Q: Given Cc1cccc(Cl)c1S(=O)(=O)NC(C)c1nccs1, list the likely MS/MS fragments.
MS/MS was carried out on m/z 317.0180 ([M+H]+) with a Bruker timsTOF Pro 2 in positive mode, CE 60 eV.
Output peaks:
peak(70.995, 25) peak(86.006, 54) peak(89.039, 61) peak(99.000, 26) peak(112.022, 999) peak(125.016, 71)
CCS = 163.1
